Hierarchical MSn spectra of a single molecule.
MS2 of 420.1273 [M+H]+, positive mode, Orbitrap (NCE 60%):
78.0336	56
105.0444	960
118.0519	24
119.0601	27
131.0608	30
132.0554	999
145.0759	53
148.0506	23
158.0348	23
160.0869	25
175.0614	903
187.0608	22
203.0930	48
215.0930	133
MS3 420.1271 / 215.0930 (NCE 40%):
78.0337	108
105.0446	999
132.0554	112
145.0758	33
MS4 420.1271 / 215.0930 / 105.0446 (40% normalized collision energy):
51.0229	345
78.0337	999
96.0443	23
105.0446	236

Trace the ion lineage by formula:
C19H17F3N5O3+, minus C8H6F3NO2 gives C11H11N4O+
1. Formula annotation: C19H16F3N5O3
2. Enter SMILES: O=C(Cn1nc(-c2cccnc2)n(C2CC2)c1=O)Nc1ccc(OC(F)(F)F)cc1
